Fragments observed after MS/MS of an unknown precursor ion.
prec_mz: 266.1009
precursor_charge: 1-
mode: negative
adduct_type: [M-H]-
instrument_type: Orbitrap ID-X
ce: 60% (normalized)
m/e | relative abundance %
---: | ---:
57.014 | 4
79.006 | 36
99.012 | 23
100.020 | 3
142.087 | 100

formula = C11H16F3NO3
groups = carboxylic acid, amide, piperidine, trifluoromethyl
smiles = CC1(C(=O)O)CCCN(C(=O)CCC(F)(F)F)C1
name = 3-methyl-1-(4,4,4-trifluorobutanoyl)piperidine-3-carboxylic acid
